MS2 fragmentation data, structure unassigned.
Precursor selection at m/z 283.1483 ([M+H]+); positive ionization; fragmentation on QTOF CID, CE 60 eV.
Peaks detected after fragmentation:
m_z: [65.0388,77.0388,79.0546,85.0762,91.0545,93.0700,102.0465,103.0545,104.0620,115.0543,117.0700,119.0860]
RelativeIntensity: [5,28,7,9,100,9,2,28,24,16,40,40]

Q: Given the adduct [M+H]+, what is the neutral mass? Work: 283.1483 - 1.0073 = 282.1410 Da.
Formula: C14H22N2O2S, +2.9 ppm, RDBE 5 (one of 22 candidates at 10 ppm).
Identify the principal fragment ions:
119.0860 C9H11+, loss of C5H12N2O2S
117.0700 C9H9+, loss of C5H14N2O2S
115.0543 C9H7+, loss of C5H16N2O2S
104.0620 C8H8+, loss of C6H15N2O2S
103.0545 C8H7+, loss of C6H16N2O2S
93.0700 C7H9+, loss of C7H14N2O2S
91.0545 C7H7+, loss of C7H16N2O2S; benzyl/tropylium
85.0762 C4H9N2+, loss of C10H14O2S
77.0388 C6H5+, loss of C8H18N2O2S; phenyl
Hit: 1-methanesulfonyl-4-[1-(3-methylphenyl)ethyl]piperazine, C14H22N2O2S, Cc1cccc(C(C)N2CCN(S(C)(=O)=O)CC2)c1
